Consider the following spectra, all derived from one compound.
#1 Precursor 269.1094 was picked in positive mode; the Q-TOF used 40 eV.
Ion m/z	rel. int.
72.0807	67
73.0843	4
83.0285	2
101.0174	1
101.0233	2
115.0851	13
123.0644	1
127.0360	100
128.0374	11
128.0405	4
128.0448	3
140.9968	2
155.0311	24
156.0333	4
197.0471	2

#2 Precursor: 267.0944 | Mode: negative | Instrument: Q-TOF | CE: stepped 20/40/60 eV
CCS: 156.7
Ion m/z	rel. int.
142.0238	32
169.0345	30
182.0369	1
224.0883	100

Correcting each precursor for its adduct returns 268.1021 from 269.1094 as [M+H]+, 268.1017 from 267.0944 as [M-H]-.
Formula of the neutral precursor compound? C13H14F2N2O2. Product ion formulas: from the [M-H]- precursor, 224.0883 C12H12F2NO-; 169.0345 C8H5F2NO-; 142.0238 C7H4F2O-. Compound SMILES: C=C(C)CNC(=O)NC1COc2cc(F)cc(F)c21.
